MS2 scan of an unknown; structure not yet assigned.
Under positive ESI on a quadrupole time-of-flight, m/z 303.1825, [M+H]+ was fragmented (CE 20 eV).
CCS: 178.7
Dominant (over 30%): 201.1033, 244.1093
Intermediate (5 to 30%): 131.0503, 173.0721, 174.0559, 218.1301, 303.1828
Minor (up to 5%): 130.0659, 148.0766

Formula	C16H22N4O2
Smiles	CCc1noc(-c2ccc(CCNC(=O)NC(C)C)cc2)n1
